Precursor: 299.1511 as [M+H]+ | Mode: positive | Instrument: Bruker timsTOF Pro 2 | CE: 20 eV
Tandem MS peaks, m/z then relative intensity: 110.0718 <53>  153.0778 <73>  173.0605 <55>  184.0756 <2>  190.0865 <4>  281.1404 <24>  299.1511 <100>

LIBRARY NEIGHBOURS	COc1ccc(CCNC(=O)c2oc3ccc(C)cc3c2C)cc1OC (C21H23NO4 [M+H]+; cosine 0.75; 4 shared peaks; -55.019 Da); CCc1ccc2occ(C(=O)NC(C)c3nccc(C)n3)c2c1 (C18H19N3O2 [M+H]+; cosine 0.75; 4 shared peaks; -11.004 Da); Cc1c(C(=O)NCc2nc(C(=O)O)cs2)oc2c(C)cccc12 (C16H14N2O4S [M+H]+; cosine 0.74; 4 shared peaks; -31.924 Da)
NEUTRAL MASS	298.1430
CANDIDATE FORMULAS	C16H18N4O2 (+2.8 ppm), C11H19ClN8 (+5.7 ppm), C13H22N4O2S (-8.5 ppm); 28 CHNOPSFCl formulas within 10 ppm
FORMULA	C16H18N4O2
RDBE	10
SMILES	Cc1nc(CCNC(=O)c2oc3c(C)cccc3c2C)n[nH]1
NAME	3,7-dimethyl-N-[2-(5-methyl-1H-1,2,4-triazol-3-yl)ethyl]-1-benzofuran-2-carboxamide
